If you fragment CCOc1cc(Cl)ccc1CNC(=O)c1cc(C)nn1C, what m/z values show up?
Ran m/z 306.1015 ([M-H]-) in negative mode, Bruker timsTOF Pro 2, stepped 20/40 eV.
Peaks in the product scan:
# Tall [over 30%]
138.067, 278.069, 306.101
# Medium [5 to 30%]
95.061, 126.995, 180.990
# Short [up to 5%]
181.007
